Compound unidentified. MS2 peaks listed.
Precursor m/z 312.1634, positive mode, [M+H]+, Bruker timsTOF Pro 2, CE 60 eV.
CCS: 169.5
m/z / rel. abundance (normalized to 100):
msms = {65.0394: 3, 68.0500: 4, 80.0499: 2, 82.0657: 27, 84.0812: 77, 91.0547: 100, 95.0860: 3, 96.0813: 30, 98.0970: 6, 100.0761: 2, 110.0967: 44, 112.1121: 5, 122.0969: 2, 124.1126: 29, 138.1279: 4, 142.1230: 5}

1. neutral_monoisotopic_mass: 311.1555
2. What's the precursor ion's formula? C16H26NO3S+
3. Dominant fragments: 142.1230 C8H16NO+, 124.1126 C8H14N+, 110.0967 C7H12N+, 98.0970 C6H12N+, 96.0813 C6H10N+, 91.0547 C7H7+, 84.0812 C5H10N+, 82.0657 C5H8N+
4. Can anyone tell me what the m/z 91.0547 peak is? C7H7+
5. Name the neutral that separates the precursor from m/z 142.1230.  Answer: C8H10O2S
6. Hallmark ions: 91.0547 = benzyl/tropylium, 84.0812 = tetrahydropyridinium (piperidine type)
7. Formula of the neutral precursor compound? C16H25NO3S
8. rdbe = 5
9. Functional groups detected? alcohol; tertiary amine; benzene ring; piperidine
10. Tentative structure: CC(O)C1CCCCN1CCS(=O)(=O)Cc1ccccc1
11. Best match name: 1-[1-(2-phenylmethanesulfonylethyl)piperidin-2-yl]ethan-1-ol
